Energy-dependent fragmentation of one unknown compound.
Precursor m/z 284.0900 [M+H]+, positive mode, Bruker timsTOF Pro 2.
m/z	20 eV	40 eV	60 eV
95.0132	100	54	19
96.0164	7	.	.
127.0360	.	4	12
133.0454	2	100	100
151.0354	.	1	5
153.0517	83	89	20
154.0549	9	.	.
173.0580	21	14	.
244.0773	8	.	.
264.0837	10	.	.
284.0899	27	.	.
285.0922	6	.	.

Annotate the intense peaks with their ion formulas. 173.0580 C9H8F3+; 127.0360 C7H5F2+; 95.0132 C5H3O2+. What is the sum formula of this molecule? C14H12F3NO2. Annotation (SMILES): O=C(NCCc1ccc(C(F)(F)F)cc1)c1ccoc1.
